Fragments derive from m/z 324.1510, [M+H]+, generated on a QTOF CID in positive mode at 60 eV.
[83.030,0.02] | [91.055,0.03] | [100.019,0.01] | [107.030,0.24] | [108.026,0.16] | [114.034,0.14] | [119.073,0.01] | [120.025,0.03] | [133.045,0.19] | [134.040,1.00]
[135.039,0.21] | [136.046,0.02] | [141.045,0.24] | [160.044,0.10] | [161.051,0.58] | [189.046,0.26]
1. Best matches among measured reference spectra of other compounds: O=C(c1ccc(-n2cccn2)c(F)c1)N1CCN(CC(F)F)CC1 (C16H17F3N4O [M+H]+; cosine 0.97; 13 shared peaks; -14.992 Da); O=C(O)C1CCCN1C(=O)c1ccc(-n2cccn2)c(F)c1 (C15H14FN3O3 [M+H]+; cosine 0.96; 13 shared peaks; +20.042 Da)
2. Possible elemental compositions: C19H18FN3O (+1.0 ppm), C16H19F2N3O2 (-2.5 ppm), C8H21ClF3N7O (-3.4 ppm), C9H22ClN9S (+9.2 ppm), C16H22FN3OS (-9.4 ppm); 36 CHNOPSFCl formulas within 10 ppm
3. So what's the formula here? C19H18FN3O
4. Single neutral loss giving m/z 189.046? C9H13N
5. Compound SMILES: CCc1cccc(C)c1NC(=O)c1ccc(-n2cccn2)c(F)c1
